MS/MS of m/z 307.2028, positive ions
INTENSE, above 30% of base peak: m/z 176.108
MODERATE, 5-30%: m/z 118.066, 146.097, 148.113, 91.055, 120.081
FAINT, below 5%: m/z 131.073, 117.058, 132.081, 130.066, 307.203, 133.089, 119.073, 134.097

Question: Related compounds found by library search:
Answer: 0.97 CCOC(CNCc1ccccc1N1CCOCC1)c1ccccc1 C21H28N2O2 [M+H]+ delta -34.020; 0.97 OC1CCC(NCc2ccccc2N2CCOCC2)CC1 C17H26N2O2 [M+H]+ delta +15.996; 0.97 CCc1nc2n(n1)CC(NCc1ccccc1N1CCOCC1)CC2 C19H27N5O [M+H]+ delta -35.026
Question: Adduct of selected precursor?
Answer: [M+H]+
Question: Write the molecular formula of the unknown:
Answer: C17H26N2O3
Question: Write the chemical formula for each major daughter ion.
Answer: 176.108 C11H14NO+; 146.097 C10H12N+; 118.066 C8H8N+
Question: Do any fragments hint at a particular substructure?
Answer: 91.055 = benzyl/tropylium
Question: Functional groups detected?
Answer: alcohol, secondary amine, aniline nitrogen, benzene ring, morpholine
Question: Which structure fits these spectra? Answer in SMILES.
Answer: C1(O)(CNCc2ccccc2N2CCOCC2)CCOCC1
Question: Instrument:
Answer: Bruker timsTOF Pro 2
Question: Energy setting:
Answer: stepped 20/40/60 eV
